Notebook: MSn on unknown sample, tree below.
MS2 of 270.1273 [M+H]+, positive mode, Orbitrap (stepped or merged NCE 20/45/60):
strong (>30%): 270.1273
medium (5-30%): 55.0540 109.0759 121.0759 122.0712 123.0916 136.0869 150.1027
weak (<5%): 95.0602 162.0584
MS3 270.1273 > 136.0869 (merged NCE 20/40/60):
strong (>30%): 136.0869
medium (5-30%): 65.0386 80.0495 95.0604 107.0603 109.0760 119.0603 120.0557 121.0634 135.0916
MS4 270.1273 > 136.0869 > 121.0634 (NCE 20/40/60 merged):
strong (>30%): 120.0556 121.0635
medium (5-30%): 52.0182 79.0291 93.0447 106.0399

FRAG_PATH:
C12H20N3O2S+ -(C5H10O2S)-> C7H10N3+ -(CH3)-> C6H7N3+
formula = C12H19N3O2S
smiles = c12c(cnn1C)CN(S(=O)(=O)CCC=C)CCC2
